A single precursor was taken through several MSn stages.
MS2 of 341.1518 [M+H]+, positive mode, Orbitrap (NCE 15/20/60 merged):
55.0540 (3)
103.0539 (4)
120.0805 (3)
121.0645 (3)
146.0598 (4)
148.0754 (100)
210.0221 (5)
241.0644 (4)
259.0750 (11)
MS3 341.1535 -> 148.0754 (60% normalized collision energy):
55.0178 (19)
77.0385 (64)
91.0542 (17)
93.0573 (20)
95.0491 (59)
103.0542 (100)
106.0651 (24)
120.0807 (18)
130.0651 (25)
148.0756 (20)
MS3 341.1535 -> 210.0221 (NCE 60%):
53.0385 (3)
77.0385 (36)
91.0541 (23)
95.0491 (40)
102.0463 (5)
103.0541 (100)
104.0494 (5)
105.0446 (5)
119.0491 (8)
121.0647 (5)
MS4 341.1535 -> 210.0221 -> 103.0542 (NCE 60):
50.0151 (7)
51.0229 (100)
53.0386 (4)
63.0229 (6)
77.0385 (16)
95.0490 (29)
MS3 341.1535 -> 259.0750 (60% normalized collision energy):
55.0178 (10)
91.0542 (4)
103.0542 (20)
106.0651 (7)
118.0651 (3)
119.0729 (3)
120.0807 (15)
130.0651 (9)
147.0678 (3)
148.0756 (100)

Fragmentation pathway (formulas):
C16H25N2O4S+ -(C7H15NO3S)-> C9H10NO+
C16H25N2O4S+ -(C7H17NO)-> C9H8NO3S+ -(CHNO3S)-> C8H7+
C16H25N2O4S+ -(C6H10)-> C10H15N2O4S+
FORMULA: C16H24N2O4S
SMILES: S(=O)(=O)(Nc1cccc(CCC(=O)O)c1)N(C)C1CCCCC1
